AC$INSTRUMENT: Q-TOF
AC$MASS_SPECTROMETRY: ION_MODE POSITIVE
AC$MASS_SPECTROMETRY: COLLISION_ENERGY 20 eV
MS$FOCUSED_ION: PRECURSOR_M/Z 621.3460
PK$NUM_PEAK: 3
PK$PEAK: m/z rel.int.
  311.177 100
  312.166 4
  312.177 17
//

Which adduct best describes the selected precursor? [2M+H]+. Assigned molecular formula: C19H22N2O2. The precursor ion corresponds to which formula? C38H45N4O4+. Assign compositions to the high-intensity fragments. 311.177 C19H23N2O2+.
